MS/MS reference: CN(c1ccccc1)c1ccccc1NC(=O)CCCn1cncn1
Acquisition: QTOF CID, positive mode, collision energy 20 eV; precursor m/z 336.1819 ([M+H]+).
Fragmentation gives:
5–30 %: 336.182 [C19H22N5O+] / 197.108 [C13H13N2+] / 138.067 [C6H8N3O+]. > 30 %: 267.150 [C17H19N2O+].
